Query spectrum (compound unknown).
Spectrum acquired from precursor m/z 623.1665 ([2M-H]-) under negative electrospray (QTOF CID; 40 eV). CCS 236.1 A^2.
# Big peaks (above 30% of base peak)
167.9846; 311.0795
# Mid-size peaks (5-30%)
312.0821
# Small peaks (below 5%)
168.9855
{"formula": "C10H15F3N4O2S", "smiles": "CC(C)(O)C(C)(C)NC(=O)Nc1nnc(C(F)(F)F)s1"}
